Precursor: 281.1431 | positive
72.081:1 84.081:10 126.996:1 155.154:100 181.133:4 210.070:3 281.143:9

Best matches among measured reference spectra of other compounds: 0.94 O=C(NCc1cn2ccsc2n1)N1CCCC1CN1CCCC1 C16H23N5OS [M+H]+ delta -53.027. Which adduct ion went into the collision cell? [M+H]+. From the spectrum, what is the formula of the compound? C13H20N4OS. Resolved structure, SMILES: O=C(Nc1nccs1)N1CCCC1CN1CCCC1. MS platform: Orbitrap ID-X. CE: 20% (normalized).
